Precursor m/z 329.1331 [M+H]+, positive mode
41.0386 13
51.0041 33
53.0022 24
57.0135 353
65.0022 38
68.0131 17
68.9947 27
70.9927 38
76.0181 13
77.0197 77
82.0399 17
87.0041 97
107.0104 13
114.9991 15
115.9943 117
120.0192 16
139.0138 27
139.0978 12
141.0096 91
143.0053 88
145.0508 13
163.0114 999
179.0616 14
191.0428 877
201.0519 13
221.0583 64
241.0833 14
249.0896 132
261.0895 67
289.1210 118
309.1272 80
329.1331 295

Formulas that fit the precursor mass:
C13H15F3N6O (-0.4 ppm), C9H21ClN6O5 (-1.1 ppm), C16H14F2N6 (+3.1 ppm), C12H19F3N2O5 (+3.7 ppm); 27 CHNOPSFCl formulas within 5 ppm
Suggest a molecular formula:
C13H15F3N6O
Loss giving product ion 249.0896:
C3H6F2
Substructure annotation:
amide, pyrazole, trifluoromethyl
Name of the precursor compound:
N-(4-cyclopropyl-5-methyl-4H-1,2,4-triazol-3-yl)-1-ethyl-3-(trifluoromethyl)-1H-pyrazole-4-carboxamide
2D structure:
CCn1cc(C(=O)Nc2nnc(C)n2C2CC2)c(C(F)(F)F)n1
Instrument:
Orbitrap ID-X, MSn scans merged into one pseudo-MS2
Which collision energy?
NCE 20/30/40/45/60 merged
